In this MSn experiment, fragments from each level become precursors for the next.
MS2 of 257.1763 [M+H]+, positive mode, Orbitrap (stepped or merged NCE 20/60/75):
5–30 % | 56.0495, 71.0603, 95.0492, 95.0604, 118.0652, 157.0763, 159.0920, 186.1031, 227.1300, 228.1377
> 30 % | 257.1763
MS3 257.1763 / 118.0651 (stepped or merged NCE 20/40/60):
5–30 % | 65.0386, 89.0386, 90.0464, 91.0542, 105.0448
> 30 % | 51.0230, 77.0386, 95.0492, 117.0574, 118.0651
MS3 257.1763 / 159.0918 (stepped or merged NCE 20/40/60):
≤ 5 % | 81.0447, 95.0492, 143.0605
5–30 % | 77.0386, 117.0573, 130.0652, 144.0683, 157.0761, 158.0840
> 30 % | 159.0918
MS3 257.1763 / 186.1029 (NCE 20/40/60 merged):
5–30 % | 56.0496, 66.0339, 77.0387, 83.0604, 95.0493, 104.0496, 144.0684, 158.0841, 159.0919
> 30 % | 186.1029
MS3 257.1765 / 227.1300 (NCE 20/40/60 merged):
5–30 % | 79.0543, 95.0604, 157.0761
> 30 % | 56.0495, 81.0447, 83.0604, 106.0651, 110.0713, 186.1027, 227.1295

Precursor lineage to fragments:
C15H21N4+, minus C7H13N3 gives C8H8N+
C15H21N4+, minus C2H6 gives C13H15N4+
{"formula": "C15H20N4", "smiles": "CCN(c1ccccc1)c1cc(=NC)n(C)c(C)n1"}
